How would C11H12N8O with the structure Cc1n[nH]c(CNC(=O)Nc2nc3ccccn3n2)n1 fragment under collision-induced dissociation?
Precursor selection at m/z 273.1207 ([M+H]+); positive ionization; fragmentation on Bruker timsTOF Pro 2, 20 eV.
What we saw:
mz           Abundance    ion
--------------------------------------
161.046      100.0        C7H5N4O+
113.083      38.6         C4H9N4+
96.056       5.3          C4H6N3+
135.066      2.1          C6H7N4+
CCS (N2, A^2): 163.5
